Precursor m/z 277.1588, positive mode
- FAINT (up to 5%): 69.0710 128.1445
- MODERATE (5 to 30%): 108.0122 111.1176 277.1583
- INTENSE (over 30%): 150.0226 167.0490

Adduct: [M+H]+
Candidate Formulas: C12H21F5O (+1.0 ppm), C12H24N2O3S (+2.8 ppm), C15H20F4 (+5.1 ppm); 13 CHNOPSFCl formulas within 10 ppm
Formula: C12H24N2O3S
Fragments: 150.0226 C4H8NO3S+; 111.1176 C8H15+; 108.0122 C2H6NO2S+
Name: N-cyclooctyl-3-methanesulfonamidopropanamide
Smiles: CS(=O)(=O)NCCC(=O)NC1CCCCCCC1
Instrument: Bruker timsTOF Pro 2
Collision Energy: 20 eV
Ccs: 168.9
